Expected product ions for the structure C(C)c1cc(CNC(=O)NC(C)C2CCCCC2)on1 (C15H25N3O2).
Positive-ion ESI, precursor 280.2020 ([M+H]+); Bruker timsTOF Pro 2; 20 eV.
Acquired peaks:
    69.070 (4) <C5H9+>
    72.045 (51) <C3H6NO+>
    99.056 (3) <C4H7N2O+>
    110.061 (33) <C6H8NO+>
    111.118 (7) <C8H15+>
    115.051 (2)
    125.035 (3) <C5H5N2O2+>
    127.088 (66) <C6H11N2O+>
    153.067 (9) <C7H9N2O2+>
    170.093 (29) <C7H12N3O2+>
    171.151 (3) <C9H19N2O+>
    280.202 (100) <C15H26N3O2+>
